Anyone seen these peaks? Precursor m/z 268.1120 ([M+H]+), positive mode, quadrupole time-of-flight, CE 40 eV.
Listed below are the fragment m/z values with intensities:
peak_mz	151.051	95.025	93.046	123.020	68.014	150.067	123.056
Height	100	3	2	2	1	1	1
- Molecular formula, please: C12H17N3O2S
- Exam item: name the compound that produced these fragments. 3-methyl-4-{5H,6H,7H-pyrazolo[3,2-b][1,3]oxazine-2-carbonyl}thiomorpholine
- Inferred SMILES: CC1CSCCN1C(=O)c1cc2n(n1)CCCO2
